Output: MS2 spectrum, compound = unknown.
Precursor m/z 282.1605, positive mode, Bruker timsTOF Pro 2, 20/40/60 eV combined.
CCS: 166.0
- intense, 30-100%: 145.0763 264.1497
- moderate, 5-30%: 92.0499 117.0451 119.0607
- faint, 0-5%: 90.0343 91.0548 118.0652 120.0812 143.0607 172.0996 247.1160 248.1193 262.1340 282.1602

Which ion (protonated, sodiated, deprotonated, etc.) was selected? [M+H]+. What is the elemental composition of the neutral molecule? C17H19N3O. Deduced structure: Cc1ccc(CO)cc1NCc1cn2c(C)cccc2n1.
